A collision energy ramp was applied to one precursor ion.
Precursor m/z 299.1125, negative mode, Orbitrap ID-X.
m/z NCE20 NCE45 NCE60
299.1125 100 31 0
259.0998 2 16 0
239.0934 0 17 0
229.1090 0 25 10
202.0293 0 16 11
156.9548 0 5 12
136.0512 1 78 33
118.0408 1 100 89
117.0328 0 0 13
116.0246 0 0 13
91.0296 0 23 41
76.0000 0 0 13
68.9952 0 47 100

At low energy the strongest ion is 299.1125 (C13H14F3N4O-), but at high energy 68.9952 (CF3-) outgrows it.
Anyone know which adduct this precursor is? [M-H]-
Major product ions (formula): 259.0998 C13H12FN4O-; 239.0934 C13H11N4O-; 229.1090 C12H13N4O-; 202.0293 C9H3FN4O-; 118.0408 C6H4N3-; 117.0328 C6H3N3-; 116.0246 C6H2N3-; 76.0000 C2F2N-
Which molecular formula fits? C13H15F3N4O
Which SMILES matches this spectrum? CC(C)(C)C(NC(=O)c1ccnc2[nH]ncc12)C(F)(F)F
